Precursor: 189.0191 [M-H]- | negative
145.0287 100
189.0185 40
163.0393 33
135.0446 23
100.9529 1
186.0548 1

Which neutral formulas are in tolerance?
C8H8F2OS (-0.1 ppm), C10H6O4 (-1.2 ppm), C5H7ClN4O2 (+3.3 ppm)
What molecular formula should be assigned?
C10H6O4
Determine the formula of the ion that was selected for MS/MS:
C10H5O4-
Structure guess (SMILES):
O=C(O)c1ccc2c(=O)ccoc2c1
Instrument:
Orbitrap ID-X
CE:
NCE 15%
